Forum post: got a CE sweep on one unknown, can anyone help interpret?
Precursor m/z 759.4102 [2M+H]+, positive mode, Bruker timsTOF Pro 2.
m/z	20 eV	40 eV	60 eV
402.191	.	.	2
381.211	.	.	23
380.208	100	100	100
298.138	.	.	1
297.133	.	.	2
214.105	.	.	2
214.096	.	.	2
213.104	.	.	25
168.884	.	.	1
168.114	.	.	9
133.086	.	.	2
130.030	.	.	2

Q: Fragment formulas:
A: 380.208 C21H26N5O2+, 213.104 C13H13N2O+
Q: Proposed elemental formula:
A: C21H25N5O2
Q: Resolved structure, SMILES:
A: CC(C)N(C)c1cnn(C2CCCN(C(=O)c3ccc(C#N)cc3)C2)c(=O)c1
